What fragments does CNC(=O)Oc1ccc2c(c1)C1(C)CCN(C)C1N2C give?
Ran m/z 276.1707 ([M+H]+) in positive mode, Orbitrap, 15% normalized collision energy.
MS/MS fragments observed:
mass 162.0912 int 347 ion C10H12NO+
mass 176.1070 int 43 ion C11H14NO+
mass 219.1126 int 1000 ion C12H15N2O2+
mass 233.1283 int 90 ion C13H17N2O2+
mass 245.1282 int 22 ion C14H17N2O2+
mass 276.1706 int 40 ion C15H22N3O2+
